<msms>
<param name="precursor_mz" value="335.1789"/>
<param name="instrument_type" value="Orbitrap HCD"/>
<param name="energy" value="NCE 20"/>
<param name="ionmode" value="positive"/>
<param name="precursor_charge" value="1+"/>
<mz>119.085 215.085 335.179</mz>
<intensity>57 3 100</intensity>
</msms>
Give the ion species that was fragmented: [M+H]+. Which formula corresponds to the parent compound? C18H26N2O2S. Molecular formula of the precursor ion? C18H27N2O2S+. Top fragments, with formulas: 215.085 C9H15N2O2S+, 119.085 C9H11+. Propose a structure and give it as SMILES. C(c1cc(C)ccc1C)N1CCOC(C(=O)N2CCSCC2)C1.
